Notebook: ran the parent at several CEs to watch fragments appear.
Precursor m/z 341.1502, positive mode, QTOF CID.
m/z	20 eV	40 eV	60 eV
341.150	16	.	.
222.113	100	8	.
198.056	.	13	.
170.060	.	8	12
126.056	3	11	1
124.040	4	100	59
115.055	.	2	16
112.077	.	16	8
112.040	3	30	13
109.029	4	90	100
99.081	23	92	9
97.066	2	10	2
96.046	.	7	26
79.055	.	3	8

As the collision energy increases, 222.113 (C12H16NO3+) gives way to 109.029 (C6H5O2+) as the dominant ion.
Adduct	[M+H]+
Formula	C19H20N2O4
Smiles	CC(NC(=O)c1occc1COc1cccc(C#N)c1)C1CCCO1
